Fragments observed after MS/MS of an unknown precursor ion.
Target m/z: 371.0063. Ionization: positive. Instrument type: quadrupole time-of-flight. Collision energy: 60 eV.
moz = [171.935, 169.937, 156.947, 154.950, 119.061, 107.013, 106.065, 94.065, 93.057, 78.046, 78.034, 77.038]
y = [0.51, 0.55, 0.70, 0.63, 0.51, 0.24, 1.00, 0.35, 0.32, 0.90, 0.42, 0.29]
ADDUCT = [M+H]+
DIAGNOSTIC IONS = 77.038 = phenyl
FORMULA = C14H15BrN2O3S
RDBE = 8
GROUPS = methoxy; sulfonamide; benzene ring; pyridine; aryl bromide
SMILES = COc1ccc(S(=O)(=O)NCCc2ccccn2)cc1Br
NAME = 3-bromo-4-methoxy-N-[2-(pyridin-2-yl)ethyl]benzene-1-sulfonamide
